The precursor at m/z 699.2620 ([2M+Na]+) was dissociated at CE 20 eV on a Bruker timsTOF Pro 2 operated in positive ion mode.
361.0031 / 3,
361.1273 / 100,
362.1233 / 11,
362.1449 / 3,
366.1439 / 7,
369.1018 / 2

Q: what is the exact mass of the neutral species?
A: 338.1379
Q: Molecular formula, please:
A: C18H18N4O3
